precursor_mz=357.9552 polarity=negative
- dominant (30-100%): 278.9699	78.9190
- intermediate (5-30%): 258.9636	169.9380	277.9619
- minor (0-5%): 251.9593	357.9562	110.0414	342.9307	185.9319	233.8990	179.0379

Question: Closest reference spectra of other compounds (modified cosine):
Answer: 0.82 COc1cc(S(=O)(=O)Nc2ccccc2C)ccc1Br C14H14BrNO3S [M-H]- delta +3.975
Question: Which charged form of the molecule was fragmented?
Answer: [M-H]-
Question: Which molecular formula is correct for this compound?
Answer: C13H11BrFNO3S
Question: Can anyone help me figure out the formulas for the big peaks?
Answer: 342.9307 C12H7BrFNO3S-, 110.0414 C6H5FN-, 78.9190 Br-
Question: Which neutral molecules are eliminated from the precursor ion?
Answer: CH3 (a methyl radical) to 342.9307
Question: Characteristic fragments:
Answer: 78.9190 = bromide
Question: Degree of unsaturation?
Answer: 8
Question: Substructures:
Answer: methoxy, aniline nitrogen, sulfonamide, benzene ring, aryl fluoride, aryl bromide
Question: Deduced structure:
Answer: COc1cc(S(=O)(=O)Nc2ccc(F)cc2)ccc1Br
Question: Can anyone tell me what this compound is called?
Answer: 4-bromo-N-(4-fluorophenyl)-3-methoxybenzene-1-sulfonamide
Question: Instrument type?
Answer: Bruker timsTOF Pro 2
Question: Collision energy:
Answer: 40 eV
Question: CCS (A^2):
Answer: 168.6
